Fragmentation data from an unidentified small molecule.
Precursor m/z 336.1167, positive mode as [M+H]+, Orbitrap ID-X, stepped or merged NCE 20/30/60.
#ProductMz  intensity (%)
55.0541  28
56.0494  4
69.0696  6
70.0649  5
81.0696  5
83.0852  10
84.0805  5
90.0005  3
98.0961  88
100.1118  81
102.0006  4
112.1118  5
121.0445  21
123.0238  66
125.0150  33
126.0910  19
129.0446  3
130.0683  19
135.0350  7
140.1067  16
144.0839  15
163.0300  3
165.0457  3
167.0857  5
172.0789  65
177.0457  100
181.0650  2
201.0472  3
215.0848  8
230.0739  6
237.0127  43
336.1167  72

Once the [M+H]+ adduct is accounted for, M = 336.1167 - 1.0073 = 335.1094 Da.
33 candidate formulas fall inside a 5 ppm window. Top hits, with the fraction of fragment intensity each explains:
C9H15F2N9OS +1.8 ppm, 88%
C16H18FN3O2S -2.8 ppm, 94%
C17H22NO2PS -4.4 ppm, 83%
Given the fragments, C16H18FN3O2S is the most plausible formula (-2.8 ppm; RDBE 9).
Taking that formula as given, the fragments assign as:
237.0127 C10H6FN2O2S+, loss of C6H13N
172.0789 C8H14NOS+, loss of C8H5FN2O
100.1118 C6H14N+, loss of C10H5FN2O2S
98.0961 C6H12N+, loss of C10H7FN2O2S
55.0541 C4H7+, loss of C12H12FN3O2S
Assign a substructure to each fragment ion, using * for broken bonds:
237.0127 *C(=O)CSc1nnc(-c2ccc(F)cc2)o1
172.0789 *SCC(=O)N1CCCCC1C
100.1118 *N1CCCCC1C
98.0961 *N1CCCCC1C
Compound: C(Sc1nnc(-c2ccc(F)cc2)o1)C(=O)N1CCCCC1C; Formula: C16H18FN3O2S
